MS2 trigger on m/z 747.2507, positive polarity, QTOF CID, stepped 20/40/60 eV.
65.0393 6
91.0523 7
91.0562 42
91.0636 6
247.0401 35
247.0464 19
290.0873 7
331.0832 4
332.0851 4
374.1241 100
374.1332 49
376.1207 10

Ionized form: [2M+H]+
Neutral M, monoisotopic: 373.1209
Give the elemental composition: C17H19N5O3S
Exercise: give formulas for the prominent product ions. 91.0523 C7H7+; 65.0393 C5H5+
2D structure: n1nc(C(C)NS(=O)(=O)c2ccc(OCc3ccccc3)cc2)n(C)n1
